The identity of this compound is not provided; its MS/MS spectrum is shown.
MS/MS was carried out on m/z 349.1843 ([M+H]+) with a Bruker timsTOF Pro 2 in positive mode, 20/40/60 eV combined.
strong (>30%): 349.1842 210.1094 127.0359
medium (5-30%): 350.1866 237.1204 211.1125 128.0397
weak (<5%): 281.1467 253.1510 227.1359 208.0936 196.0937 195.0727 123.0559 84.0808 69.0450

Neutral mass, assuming [M+H]+: 349.1843 - 1.0073 = 348.1770 Da.
Mass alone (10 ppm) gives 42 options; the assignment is C18H22F2N4O, error +2.5 ppm, RDBE 9.
Proposed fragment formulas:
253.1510 C14H19F2N2+, loss of C4H4N2O
237.1204 C13H15F2N2+, loss of C5H8N2O
210.1094 C12H14F2N+, loss of C6H9N3O
127.0359 C7H5F2+, loss of C11H18N4O
Fragmentation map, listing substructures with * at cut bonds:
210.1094 *C1CCCN(Cc2c(F)cccc2F)C1
127.0359 *Cc1c(F)cccc1F
Best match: CC(C(=O)NC1CCCN(Cc2c(F)cccc2F)C1)n1ccnc1 [C18H22F2N4O]
